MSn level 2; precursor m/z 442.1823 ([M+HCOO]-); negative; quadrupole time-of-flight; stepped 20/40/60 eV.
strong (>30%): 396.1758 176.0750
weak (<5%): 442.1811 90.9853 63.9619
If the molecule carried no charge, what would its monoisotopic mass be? 397.1835. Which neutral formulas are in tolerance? C19H28FN3O3S (+1.4 ppm), C17H33FNO4PS (-2.8 ppm), C12H28F4N5O3P (-6.3 ppm); 84 CHNOPSFCl formulas within 10 ppm. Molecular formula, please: C19H28FN3O3S. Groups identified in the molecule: sulfone; aniline nitrogen; urea; benzene ring; piperidine; aryl fluoride. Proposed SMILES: CC1(C)CCN(C(=O)NC2CCCN(c3ccccc3F)C2)CCS1(=O)=O.
